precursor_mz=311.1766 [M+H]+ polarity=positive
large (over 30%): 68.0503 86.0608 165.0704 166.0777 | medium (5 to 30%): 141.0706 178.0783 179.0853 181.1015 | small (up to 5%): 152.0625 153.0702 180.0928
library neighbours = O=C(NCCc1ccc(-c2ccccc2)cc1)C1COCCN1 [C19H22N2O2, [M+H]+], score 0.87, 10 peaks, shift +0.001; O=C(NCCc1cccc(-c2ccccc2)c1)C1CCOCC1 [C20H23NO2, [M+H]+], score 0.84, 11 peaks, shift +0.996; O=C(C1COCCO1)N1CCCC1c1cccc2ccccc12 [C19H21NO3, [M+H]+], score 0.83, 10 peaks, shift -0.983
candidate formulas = C14H25F3N2S (+0.9 ppm), C11H24ClFN6O (+2.9 ppm), C19H22N2O2 (+3.9 ppm), C14H22F4N2O (+8.1 ppm); 25 CHNOPSFCl formulas within 10 ppm
formula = C19H22N2O2
fragments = 181.1015 C14H13+, 179.0853 C14H11+, 178.0783 C14H10+, 166.0777 C13H10+, 165.0704 C13H9+, 86.0608 C4H8NO+, 68.0503 C4H6N+
rdbe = 10
smiles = Cc1cccc(-c2cccc(CNC(=O)C3CC(O)CN3)c2)c1
instrument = Bruker timsTOF Pro 2
collision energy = 60 eV
ccs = 184.0
